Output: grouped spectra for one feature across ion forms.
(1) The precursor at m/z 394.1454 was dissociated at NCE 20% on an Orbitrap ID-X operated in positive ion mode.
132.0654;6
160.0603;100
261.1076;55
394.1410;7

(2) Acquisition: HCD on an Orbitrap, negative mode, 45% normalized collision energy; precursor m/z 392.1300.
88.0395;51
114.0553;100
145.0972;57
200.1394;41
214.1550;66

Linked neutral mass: 393.1381 from 394.1454 as [M+H]+; 393.1373 from 392.1300 as [M-H]-
1. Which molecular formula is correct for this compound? C14H23N3O10
2. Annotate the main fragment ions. from the [M+H]+ precursor, 261.1076 C10H17N2O6+, 160.0603 C6H10NO4+, 132.0654 C5H10NO3+
3. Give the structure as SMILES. O=C(O)CN(CCN(CC(=O)O)CC(=O)O)CCN(CC(=O)O)CC(=O)O
4. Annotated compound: Pentetic acid
